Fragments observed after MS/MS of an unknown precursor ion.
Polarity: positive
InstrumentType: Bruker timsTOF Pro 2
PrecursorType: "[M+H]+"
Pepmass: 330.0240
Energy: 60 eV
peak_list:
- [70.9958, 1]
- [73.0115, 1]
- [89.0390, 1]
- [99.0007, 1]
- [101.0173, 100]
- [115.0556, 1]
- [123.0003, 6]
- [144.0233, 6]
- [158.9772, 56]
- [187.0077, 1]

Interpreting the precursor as [M+H]+ gives M = 330.0240 - 1.0073, i.e. 329.0167 Da.
88 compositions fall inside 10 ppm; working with C13H13Cl2N3OS (+3.3 ppm; RDBE 8).
MS2 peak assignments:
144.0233 C4H6N3OS+, loss of C9H8Cl2
101.0173 C3H5N2S+, loss of C10H9Cl2NO
Substructure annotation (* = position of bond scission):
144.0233 *NC(=O)c1snnc1C
101.0173 *c1snnc1C
Identified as Cc1nnsc1C(=O)NC(C)(C)c1ccc(Cl)c(Cl)c1 (molecular formula C13H13Cl2N3OS).
